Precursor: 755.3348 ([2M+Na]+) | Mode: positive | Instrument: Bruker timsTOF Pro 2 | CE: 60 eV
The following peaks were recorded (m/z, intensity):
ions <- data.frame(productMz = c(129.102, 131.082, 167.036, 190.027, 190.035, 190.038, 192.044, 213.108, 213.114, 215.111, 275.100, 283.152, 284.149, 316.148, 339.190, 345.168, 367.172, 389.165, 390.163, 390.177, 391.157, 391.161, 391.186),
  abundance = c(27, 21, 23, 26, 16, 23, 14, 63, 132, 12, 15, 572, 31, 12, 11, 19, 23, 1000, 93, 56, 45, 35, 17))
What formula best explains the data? C17H26N4O3S. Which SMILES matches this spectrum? CC(C)(C(=O)N1CCC(c2nncn2C2CC2)CC1)S(=O)(=O)C1CC1.
